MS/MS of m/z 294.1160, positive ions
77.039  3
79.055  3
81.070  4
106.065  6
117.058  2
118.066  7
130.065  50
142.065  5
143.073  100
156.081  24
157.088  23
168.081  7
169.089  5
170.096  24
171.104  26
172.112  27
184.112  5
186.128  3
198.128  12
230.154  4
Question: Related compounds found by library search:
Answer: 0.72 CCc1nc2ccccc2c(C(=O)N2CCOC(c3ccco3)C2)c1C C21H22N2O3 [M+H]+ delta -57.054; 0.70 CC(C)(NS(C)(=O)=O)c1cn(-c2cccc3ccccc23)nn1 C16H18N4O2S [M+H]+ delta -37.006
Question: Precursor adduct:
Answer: [M+H-CH3OH]+
Question: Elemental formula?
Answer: C16H23NO4S
Question: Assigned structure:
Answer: COC(CS(=O)(=O)N1CC2(CCCC2)c2ccccc21)OC
Question: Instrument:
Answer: Bruker timsTOF Pro 2
Question: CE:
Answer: 40 eV
Question: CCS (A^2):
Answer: 164.5
